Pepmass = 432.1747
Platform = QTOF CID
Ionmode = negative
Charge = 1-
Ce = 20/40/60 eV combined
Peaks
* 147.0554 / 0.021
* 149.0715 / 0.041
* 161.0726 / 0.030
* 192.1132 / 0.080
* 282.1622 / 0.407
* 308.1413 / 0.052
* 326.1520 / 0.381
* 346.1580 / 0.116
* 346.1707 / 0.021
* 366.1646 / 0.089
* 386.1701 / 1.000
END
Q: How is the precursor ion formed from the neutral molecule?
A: [M+HCOO]-
Q: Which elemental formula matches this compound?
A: C18H24F3N3O3
Q: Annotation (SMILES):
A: Cc1nn(CC(F)(F)F)c(C)c1C(C)C(=O)NC1CC2CC(C(=O)O)CC21
